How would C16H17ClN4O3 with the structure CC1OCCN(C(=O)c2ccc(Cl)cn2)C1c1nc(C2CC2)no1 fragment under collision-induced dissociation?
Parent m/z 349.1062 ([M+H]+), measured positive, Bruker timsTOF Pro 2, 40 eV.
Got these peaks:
(111.996 999); (139.991 850); (239.059 227); (179.038 84); (154.006 70); (99.069 58); (130.006 46); (221.049 38); (197.048 27); (168.022 25)
Ion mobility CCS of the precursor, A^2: 178.9
